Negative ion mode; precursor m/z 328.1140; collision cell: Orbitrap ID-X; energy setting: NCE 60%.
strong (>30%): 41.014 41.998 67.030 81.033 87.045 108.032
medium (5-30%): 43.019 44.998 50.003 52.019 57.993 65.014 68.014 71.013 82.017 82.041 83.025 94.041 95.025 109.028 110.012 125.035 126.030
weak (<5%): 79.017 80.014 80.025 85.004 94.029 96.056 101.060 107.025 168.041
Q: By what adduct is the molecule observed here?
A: [M-H]-
Q: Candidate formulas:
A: C14H17F6NO (-0.5 ppm), C17H16F5N (+3.0 ppm), C13H19N3O7 (-3.1 ppm), C9H21ClFN7OS (+3.6 ppm); 27 CHNOPSFCl formulas within 5 ppm
Q: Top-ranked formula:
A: C13H19N3O7
Q: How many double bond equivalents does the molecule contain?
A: 6
Q: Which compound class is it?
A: Nucleosides, nucleotides, and analogues > Pyrimidine nucleosides
Q: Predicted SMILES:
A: CC(C)C(=O)OCC1OC(n2ccc(NO)nc2=O)C(O)C1O
